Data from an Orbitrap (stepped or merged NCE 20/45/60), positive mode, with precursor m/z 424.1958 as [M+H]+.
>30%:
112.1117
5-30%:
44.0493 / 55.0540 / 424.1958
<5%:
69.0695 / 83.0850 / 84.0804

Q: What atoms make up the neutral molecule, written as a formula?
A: C20H24F3N5O2
Q: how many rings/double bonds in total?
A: 10
Q: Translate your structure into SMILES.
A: CC1CCCCN1CC(=O)Nc1ccc(F)c(NC(=O)c2cnn(C)c2C(F)F)c1
